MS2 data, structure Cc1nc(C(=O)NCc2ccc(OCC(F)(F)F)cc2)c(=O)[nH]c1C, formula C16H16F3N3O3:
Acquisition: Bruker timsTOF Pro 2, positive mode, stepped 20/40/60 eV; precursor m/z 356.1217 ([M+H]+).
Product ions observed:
* 78.0467, 4
* 107.0498, 12
* 189.0531, 100
* 356.1223, 7
Ion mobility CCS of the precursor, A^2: 186.8
